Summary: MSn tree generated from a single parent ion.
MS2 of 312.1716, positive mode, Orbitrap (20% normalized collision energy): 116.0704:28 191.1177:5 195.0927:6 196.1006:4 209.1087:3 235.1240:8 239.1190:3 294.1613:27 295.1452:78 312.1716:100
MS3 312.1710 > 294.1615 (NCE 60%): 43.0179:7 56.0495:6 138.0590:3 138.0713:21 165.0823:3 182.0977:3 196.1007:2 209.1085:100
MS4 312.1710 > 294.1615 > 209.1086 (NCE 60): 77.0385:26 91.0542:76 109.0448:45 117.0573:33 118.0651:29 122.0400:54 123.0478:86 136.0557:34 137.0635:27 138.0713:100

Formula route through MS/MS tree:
C15H23FN3O3+ -(H2O)-> C15H21FN3O2+ -(C4H7NO)-> C11H14FN2O+
ADDUCT: [M+H]+
FORMULA: C15H22FN3O3
SMILES: O1CCN(c2ccc(N(CC(O)CN)C(C)=O)cc2F)CC1
NAME: BL6BV7F8EG
